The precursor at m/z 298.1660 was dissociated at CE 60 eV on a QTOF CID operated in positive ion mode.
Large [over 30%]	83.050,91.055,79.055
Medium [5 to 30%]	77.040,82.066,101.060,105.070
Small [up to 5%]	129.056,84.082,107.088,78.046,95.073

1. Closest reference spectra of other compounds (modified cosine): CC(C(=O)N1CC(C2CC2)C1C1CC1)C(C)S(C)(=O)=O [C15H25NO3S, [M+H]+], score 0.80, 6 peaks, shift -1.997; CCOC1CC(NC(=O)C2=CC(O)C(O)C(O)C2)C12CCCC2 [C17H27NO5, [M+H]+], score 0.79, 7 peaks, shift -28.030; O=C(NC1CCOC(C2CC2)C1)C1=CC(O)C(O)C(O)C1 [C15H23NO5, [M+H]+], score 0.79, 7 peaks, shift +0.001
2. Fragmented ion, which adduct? [M+H]+
3. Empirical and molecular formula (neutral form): C15H23NO5
4. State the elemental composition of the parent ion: C15H24NO5+
5. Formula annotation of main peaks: 91.055 C7H7+, 83.050 C5H7O+, 82.066 C5H8N+, 79.055 C6H7+, 77.040 C6H5+
6. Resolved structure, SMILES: CC1CC(C(=O)NCC2CCC(C3CC3)O2)OC1C(=O)O
